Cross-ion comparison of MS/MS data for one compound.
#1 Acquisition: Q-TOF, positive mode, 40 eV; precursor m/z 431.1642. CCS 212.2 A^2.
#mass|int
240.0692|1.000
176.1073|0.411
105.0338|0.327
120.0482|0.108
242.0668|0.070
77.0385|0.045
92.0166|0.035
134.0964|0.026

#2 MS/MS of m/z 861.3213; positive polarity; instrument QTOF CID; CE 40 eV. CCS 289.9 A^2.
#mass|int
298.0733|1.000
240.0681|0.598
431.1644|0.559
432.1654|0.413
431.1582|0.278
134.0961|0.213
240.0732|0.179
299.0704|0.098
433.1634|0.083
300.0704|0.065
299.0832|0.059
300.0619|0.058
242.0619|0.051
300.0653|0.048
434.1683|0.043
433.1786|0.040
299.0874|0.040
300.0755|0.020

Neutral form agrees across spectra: 430.1569 from 431.1642 as [M+H]+, 430.1570 from 861.3213 as [2M+H]+.
formula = C22H26N2O5S
fragments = from the [2M+H]+ precursor, 298.0733 C13H16NO5S+, 240.0681 C11H14NO3S+, 134.0961 C9H12N+
smiles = N(CC)(CC)S(=O)(=O)c1ccc(C(=O)OCC(=O)N2CCCc3ccccc32)cc1
